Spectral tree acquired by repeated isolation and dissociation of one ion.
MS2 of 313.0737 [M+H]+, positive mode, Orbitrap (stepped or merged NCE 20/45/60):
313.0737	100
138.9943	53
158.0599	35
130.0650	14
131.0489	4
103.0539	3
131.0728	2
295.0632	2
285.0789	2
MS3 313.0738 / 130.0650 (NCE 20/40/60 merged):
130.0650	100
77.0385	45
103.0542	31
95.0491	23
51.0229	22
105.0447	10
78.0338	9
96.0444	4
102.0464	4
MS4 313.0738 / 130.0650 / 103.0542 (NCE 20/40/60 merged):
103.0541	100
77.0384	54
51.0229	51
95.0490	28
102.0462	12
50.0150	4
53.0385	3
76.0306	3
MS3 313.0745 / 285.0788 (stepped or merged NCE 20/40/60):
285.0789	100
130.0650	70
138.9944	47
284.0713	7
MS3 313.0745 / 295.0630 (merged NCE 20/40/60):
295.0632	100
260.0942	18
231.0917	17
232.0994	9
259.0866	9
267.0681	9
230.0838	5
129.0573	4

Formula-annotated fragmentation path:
C17H14ClN2O2+, minus C8H6ClNO2 gives C9H8N+, minus CHN gives C8H7+
C17H14ClN2O2+, minus CO gives C16H14ClN2O+
C17H14ClN2O2+, minus H2O gives C17H12ClN2O+
formula: C17H13ClN2O2
smiles: O=C(NCc1ccc(-c2ccco2)nc1)c1ccccc1Cl
